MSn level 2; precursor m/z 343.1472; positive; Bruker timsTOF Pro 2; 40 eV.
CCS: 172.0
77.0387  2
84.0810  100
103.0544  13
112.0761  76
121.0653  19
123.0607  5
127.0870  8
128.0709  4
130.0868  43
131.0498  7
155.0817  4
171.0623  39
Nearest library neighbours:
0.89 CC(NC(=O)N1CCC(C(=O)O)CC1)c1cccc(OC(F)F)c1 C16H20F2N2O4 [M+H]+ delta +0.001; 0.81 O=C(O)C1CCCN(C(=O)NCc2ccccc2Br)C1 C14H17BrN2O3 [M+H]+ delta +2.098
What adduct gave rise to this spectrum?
[M+H]+
Formulas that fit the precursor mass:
C11H18N8O5 (-0.3 ppm), C16H26ClF3S (+1.0 ppm), C16H20F2N2O4 (+2.4 ppm); 65 CHNOPSFCl formulas within 10 ppm
What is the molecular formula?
C16H20F2N2O4
Q: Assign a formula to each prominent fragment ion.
171.0623 C9H9F2O+, 130.0868 C6H12NO2+, 127.0870 C6H11N2O+, 123.0607 C8H8F+, 121.0653 C8H9O+, 112.0761 C6H10NO+, 103.0544 C8H7+, 84.0810 C5H10N+
Which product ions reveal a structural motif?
84.0810 = tetrahydropyridinium (piperidine type); 77.0387 = phenyl
Can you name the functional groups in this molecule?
carboxylic acid; urea; benzene ring; piperidine
Canonical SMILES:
CC(NC(=O)N1CCCC(C(=O)O)C1)c1cccc(OC(F)F)c1
